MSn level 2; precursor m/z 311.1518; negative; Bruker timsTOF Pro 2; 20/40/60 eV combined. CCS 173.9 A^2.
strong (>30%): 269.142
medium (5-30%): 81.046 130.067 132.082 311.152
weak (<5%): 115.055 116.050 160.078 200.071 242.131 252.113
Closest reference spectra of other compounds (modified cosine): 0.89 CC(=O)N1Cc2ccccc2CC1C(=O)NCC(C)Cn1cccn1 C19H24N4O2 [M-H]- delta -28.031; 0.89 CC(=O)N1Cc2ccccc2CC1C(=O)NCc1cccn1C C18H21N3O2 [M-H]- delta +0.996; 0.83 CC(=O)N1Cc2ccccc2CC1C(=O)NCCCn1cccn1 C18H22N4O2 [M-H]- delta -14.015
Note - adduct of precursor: [M-H]-
Molecular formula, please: C17H20N4O2
Top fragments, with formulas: 269.142 C15H17N4O-, 132.082 C9H10N-, 81.046 C4H5N2-
What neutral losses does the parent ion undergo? C2H2O (ketene) to 269.142
Predicted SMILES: CC(=O)N1Cc2ccccc2CC1C(=O)NCc1ccnn1C
